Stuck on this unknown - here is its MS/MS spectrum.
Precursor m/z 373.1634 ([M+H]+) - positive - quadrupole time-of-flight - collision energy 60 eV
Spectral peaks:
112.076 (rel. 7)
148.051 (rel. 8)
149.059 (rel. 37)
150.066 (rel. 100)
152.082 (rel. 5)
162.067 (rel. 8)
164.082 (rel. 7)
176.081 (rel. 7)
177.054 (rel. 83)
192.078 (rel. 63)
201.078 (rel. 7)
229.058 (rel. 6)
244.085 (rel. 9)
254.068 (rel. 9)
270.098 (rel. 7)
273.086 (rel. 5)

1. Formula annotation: C17H20N6O4
2. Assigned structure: c1nc(O)cc(C(=O)Nc2ccc(OC)nc2N2CCN(C(C)=O)CC2)n1
